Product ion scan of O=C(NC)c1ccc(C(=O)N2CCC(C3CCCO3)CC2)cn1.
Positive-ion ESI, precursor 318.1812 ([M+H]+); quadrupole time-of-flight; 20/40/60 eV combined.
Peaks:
{[318.182, 100] C17H24N3O3+;[138.128, 30] C9H16N+;[300.171, 30] C17H22N3O2+;[182.118, 26] C10H16NO2+;[259.145, 10] C15H19N2O2+;[163.051, 7] C8H7N2O2+;[154.123, 5] C9H16NO+;[71.050, 4] C4H7O+;[95.086, 3] C7H11+;[93.070, 3] C7H9+;[78.035, 3] C5H4N+;[287.139, 3] C16H19N2O3+}
CCS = 185.4
